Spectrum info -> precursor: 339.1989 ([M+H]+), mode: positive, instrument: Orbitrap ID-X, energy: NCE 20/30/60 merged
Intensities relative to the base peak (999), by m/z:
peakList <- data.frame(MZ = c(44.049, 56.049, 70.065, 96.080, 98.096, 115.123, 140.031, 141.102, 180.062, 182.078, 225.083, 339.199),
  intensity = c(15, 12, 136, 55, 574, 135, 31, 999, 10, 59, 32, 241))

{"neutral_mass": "338.1918", "fragments": "141.102 C7H13N2O+, 98.096 C6H12N+, 70.065 C4H8N+", "diagnostic_ions": "70.065 = pyrrolinium (proline/pyrrolidine immonium)", "formula": "C17H24F2N4O", "smiles": "CN1CCCC1CNC(=O)NC1CCN(c2ccc(F)cc2F)C1"}
